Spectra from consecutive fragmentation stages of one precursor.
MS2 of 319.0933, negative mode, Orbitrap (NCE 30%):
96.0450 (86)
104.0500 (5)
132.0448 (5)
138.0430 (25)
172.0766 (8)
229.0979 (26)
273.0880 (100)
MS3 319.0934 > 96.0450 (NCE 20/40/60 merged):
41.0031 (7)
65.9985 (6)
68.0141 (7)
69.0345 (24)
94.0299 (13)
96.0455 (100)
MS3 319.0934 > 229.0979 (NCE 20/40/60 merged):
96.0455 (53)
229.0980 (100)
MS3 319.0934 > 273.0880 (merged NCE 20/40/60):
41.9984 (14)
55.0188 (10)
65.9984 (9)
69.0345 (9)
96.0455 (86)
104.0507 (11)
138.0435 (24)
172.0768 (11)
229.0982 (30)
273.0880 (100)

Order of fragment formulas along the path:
C15H15N2O6- -(C10H9NO5)-> C5H6NO-
C15H15N2O6- -(C2H2O4)-> C13H13N2O2-
C15H15N2O6- -(CH2O2)-> C14H13N2O4-
Name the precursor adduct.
[M+HCOO]-
State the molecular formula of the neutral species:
C14H14N2O4
Output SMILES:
Cc1noc(C)c1C(=O)NCc1cccc(C(=O)O)c1
